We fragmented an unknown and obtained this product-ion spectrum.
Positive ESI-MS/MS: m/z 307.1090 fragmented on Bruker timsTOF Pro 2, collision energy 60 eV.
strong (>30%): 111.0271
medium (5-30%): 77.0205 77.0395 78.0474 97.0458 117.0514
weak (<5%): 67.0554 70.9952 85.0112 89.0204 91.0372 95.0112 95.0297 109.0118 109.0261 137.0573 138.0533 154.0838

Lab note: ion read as [M+H]+, so M = 307.1090 - 1.0073 = 306.1017 Da.
Of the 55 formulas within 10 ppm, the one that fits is C13H17F3N2OS (+1.2 ppm, RDBE 5).
Sub-formulas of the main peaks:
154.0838 C6H11F3N+, loss of C7H7NOS
117.0514 C6H7F2+, loss of C7H11FN2OS
77.0205 C3H3F2+, loss of C10H15FN2OS
Conclusion: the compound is CC(NC(=O)N1CCCC(C(F)(F)F)C1)c1cccs1, formula C13H17F3N2OS.
This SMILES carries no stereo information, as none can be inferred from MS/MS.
